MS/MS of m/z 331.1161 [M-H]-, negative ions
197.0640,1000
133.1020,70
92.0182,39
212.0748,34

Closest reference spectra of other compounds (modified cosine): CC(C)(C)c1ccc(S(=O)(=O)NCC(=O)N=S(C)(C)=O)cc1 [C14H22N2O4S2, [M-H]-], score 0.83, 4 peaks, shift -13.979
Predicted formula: C14H24N2O3S2
Which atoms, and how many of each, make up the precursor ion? C14H23N2O3S2-
Top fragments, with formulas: 212.0748 C10H14NO2S-, 197.0640 C10H13O2S-, 133.1020 C10H13-, 92.0182 C2H6NOS-
Name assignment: {[2-(4-tert-butylbenzenesulfonamido)ethyl]imino}dimethyl-lambda6-sulfanone
Structure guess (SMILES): CC(C)(C)c1ccc(S(=O)(=O)NCCN=S(C)(C)=O)cc1
Instrument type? Bruker timsTOF Pro 2
CE: 40 eV
Collision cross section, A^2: 185.5
